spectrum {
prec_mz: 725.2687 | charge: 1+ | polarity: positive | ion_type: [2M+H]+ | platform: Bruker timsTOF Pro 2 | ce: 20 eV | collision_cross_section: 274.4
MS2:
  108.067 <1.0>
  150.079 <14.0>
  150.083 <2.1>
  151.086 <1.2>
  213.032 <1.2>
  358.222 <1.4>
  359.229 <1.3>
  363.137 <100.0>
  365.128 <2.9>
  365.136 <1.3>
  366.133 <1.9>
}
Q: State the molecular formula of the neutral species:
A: C18H22N2O4S
Q: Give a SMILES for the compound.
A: COc1ccc(C(C)C)cc1S(=O)(=O)Nc1ccc(NC(C)=O)cc1
